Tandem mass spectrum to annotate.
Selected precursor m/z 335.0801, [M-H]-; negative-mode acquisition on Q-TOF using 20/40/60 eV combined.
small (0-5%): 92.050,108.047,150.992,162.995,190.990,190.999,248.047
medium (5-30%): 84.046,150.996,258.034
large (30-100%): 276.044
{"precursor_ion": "C16H16ClN2O4-", "fragments": "276.044 C14H11ClNO3-; 258.034 C14H9ClNO2-; 150.996 C8H4ClO-", "formula": "C16H17ClN2O4", "rdbe": "9", "smiles": "NC(=O)CC1(O)CCCN(C(=O)c2cc3cc(Cl)ccc3o2)C1"}
